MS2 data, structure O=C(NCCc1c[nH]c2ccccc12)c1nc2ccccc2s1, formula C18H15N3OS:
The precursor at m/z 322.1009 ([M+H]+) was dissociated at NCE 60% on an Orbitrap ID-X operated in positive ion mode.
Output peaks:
peaks = {115.0540: 2, 117.0697: 15, 143.0728: 9, 144.0806: 100, 145.0646: 2, 155.0603: 4}
